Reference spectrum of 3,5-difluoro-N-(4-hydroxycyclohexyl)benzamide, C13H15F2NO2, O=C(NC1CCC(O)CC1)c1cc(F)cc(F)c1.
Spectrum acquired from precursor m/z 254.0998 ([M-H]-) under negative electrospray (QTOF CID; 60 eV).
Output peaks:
72.000 4 C6-
73.008 64 C6H-
93.014 100 C6H2F-
113.020 11 C6H3F2-
